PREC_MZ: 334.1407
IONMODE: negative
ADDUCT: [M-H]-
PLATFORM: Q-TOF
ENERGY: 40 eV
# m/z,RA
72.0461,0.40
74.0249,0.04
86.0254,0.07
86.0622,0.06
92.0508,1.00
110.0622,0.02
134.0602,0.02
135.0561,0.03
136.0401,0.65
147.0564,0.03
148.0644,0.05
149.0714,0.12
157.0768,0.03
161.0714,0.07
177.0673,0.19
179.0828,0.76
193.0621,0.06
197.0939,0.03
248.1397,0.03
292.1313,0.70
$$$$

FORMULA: C16H21N3O5
SMILES: CC(=O)N(CC(=O)O)CC1CN(C(=O)c2cncc(C)c2)CCO1
NAME: 2-(N-{[4-(5-methylpyridine-3-carbonyl)morpholin-2-yl]methyl}acetamido)acetic acid
